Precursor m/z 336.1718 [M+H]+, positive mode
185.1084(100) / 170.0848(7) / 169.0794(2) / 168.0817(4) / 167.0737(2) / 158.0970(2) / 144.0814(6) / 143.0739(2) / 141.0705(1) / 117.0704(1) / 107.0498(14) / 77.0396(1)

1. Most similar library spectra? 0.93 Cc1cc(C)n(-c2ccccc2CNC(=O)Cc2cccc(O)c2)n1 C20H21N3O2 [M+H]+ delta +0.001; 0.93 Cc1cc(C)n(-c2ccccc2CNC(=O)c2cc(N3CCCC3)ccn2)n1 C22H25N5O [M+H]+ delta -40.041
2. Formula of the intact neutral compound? C20H21N3O2
3. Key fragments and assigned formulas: 185.1084 C12H13N2+; 170.0848 C11H10N2+; 168.0817 C12H10N+; 107.0498 C7H7O+
4. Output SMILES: Cc1cc(C)n(-c2ccccc2CNC(=O)Cc2ccccc2O)n1
5. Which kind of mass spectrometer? Bruker timsTOF Pro 2
6. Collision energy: 40 eV
7. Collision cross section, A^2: 179.1
